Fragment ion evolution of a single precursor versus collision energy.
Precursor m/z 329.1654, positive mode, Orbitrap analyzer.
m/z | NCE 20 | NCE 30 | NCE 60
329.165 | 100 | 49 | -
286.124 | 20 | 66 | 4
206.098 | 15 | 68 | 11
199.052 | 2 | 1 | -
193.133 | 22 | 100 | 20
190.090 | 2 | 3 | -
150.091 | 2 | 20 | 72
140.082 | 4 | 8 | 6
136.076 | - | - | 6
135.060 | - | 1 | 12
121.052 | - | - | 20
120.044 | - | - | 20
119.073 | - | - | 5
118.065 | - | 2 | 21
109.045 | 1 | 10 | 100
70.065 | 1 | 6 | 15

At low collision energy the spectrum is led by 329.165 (C19H22FN2O2+); at high energy, 109.045 (C7H6F+) takes over.
{"adduct": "[M+H]+", "fragments": "286.124 C17H17FNO2+, 206.098 C12H13FNO+, 193.133 C11H17N2O+, 150.091 C9H12NO+, 121.052 C7H7NO+, 120.044 C7H6NO+, 118.065 C8H8N+, 109.045 C7H6F+", "formula": "C19H21FN2O2", "smiles": "COc1ccccc1N1CCN(C(=O)Cc2cccc(F)c2)CC1"}
